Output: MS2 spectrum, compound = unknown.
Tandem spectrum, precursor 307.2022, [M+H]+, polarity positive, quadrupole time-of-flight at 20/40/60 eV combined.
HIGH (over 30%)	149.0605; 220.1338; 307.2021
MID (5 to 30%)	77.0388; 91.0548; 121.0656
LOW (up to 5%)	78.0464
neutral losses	C4H9NO (morpholine) to 220.1338
formula	C17H26N2O3
groups	amide, methoxy, tertiary amine, benzene ring, morpholine
smiles	COc1ccc(C(=O)NC(C)CCN2CCOCC2)c(C)c1
